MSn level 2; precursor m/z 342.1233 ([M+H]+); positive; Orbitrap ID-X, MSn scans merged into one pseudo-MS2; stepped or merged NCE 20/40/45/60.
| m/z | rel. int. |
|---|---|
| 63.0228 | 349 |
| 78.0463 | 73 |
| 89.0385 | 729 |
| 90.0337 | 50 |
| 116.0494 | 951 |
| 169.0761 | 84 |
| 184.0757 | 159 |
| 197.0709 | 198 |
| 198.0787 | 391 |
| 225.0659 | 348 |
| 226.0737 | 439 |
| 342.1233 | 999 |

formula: C21H15N3O2
smiles: Cc1ccc2c(c1)N(Cc1ccc(C#N)cc1)C(=O)c1cccnc1O2
